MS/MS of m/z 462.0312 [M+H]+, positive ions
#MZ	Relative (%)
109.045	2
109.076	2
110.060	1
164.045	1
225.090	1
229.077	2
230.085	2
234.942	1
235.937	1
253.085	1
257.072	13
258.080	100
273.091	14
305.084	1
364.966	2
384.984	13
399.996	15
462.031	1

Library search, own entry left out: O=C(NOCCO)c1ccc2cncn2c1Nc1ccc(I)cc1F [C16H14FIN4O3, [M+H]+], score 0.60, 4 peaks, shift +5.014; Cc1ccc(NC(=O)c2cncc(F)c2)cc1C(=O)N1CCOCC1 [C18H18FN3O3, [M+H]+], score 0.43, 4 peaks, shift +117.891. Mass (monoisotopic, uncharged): 461.0248. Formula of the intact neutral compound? C16H17FIN3O4. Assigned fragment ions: 399.996 C14H12FIN3O2+; 384.984 C14H11FIN2O2+; 258.080 C14H11FN2O2+; 257.072 C14H10FN2O2+. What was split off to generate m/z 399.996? C2H6O2. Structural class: Pyridinecarboxylic acids and derivatives. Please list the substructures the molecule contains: amide; alcohol; aniline nitrogen; benzene ring; pyridine; aryl fluoride. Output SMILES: Cc1cc(C(=O)NOCCO)c(Nc2ccc(I)cc2F)n(C)c1=O. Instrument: Orbitrap ID-X. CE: NCE 30%.
